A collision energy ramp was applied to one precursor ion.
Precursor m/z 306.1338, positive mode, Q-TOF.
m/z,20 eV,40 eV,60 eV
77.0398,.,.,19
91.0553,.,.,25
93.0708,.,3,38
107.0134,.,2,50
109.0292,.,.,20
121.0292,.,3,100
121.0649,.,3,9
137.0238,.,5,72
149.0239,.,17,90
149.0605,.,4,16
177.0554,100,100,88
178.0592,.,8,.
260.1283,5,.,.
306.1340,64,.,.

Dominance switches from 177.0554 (C10H9O3+) to 121.0292 (C7H5O2+) across the collision energy range.
ADDUCT: [M+H]+
FRAGMENTS: 177.0554 C10H9O3+; 149.0605 C9H9O2+; 149.0239 C8H5O3+; 137.0238 C7H5O3+; 121.0292 C7H5O2+; 109.0292 C6H5O2+; 107.0134 C6H3O2+; 93.0708 C7H9+
FORMULA: C16H19NO5
SMILES: CC1(C(=O)O)CCN(C(=O)c2ccc3c(c2)OCCCO3)C1
